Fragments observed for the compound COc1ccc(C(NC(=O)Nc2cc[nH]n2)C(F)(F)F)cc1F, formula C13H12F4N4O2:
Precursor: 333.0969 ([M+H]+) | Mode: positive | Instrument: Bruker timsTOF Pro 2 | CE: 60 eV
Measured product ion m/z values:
75.0231 3% (C6H3+); 95.0296 8% (C6H4F+); 109.0458 4%; 110.0356 4%
114.0282 3%; 123.0250 12%; 125.0204 2%; 127.0360 3%
142.0231 3%; 145.0265 11%; 157.0468 100%; 207.0429 9% (C9H7F4O+)
